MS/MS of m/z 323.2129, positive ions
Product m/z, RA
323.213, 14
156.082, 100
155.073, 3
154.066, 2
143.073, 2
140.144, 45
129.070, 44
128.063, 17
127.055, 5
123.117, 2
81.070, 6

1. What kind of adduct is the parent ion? [M+H]+
2. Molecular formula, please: C21H26N2O
3. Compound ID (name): 1-(decahydroquinolin-1-yl)-2-[(naphthalen-1-yl)amino]ethan-1-one
4. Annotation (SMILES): O=C(CNc1cccc2ccccc12)N1CCCC2CCCCC21
5. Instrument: Bruker timsTOF Pro 2
6. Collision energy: stepped 20/40/60 eV
7. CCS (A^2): 183.9
